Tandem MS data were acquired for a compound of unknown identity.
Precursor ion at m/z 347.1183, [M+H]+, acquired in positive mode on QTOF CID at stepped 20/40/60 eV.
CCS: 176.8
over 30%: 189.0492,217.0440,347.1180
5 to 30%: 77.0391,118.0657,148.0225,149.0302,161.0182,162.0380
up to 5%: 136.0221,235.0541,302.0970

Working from [M+H]+: M = 347.1183 - 1.0073 = 346.1110 Da.
89 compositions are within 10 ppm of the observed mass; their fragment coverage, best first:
C16H18N4O3S +3.1 ppm, 100%
C15H20ClFN2O4 +4.2 ppm, 84%
C8H20ClFN8O2S +2.2 ppm, 78%
Most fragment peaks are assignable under C16H18N4O3S, so it is kept (+3.1 ppm, RDBE 10).
Assign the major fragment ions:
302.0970 C15H16N3O2S+, loss of formamide (or NH3 + CO) (CH3NO)
217.0440 C11H9N2OS+, loss of C5H10N2O2
189.0492 C10H9N2S+, loss of C6H10N2O3
161.0182 C8H5N2S+, loss of C8H14N2O3
77.0391 C6H5+, loss of C10H14N4O3S; phenyl
Top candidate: 4-{2-[methyl(phenyl)amino]-1,3-thiazole-4-carbonyl}morpholine-2-carboxamide, C16H18N4O3S, SMILES CN(c1ccccc1)c1nc(C(=O)N2CCOC(C(N)=O)C2)cs1
